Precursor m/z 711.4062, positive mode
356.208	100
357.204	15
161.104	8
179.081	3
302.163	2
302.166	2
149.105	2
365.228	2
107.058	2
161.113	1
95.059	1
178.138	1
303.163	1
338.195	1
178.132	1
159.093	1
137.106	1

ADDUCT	[2M+H]+
NEUTRAL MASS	355.2008
FORMULA	C19H25N5O2
PRECURSOR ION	C38H51N10O4+
FRAGMENTS	356.208 C19H26N5O2+; 179.081 C9H11N2O2+
SMILES	O1C(C)Cc2c(C(=O)N3CCc4c(ncn4C4CCC4)C3)n[nH]c2C1C
INSTRUMENT	Bruker timsTOF Pro 2
COLLISION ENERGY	20/40/60 eV combined
CCS	278.2
